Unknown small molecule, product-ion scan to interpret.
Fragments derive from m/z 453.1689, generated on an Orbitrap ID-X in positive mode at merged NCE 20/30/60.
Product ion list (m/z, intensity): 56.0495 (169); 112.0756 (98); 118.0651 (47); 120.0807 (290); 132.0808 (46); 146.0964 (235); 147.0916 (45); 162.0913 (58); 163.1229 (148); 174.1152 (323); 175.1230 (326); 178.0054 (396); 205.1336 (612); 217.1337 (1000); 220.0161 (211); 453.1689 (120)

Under [M+H]+, neutral M equals 453.1689 - 1.0073 = 452.1616 Da.
130 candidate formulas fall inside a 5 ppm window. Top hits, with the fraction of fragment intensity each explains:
C24H25ClN4O3 +0.2 ppm, 100%
C17H24F4N6O2S -0.3 ppm, 100%
C23H25N4O4P +0.6 ppm, 100%
C19H22F2N6O5 -0.8 ppm, 100%
Fragment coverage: C24H25ClN4O3 equals C23H25N4O4P. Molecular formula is C24H25ClN4O3 (+0.2 ppm, RDBE 14).
Peak-by-peak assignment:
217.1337 C13H17N2O+, loss of C11H9ClN2O2
205.1336 C12H17N2O+, loss of C12H9ClN2O2
178.0054 C9H5ClNO+, loss of C15H21N3O2
175.1230 C11H15N2+, loss of C13H11ClN2O3
174.1152 C11H14N2+, loss of C13H12ClN2O3
ID: CC(=O)N1CCN(c2ccccc2CNC(=O)c2c(-c3ccccc3Cl)noc2C)CC1  FORMULA: C24H25ClN4O3
Other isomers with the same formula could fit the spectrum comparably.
